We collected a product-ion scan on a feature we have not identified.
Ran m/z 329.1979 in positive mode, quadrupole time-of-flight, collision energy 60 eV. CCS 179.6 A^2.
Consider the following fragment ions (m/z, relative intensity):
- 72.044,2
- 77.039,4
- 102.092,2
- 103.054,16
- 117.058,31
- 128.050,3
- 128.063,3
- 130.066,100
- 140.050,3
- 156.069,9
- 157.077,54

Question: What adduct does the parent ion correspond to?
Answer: [M+H]+
Question: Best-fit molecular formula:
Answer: C18H24N4O2
Question: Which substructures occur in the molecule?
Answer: amide; benzene ring; pyrazole
Question: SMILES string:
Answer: CC(C)(C)C(=O)NCCC(=O)NCc1ccccc1-n1cccn1
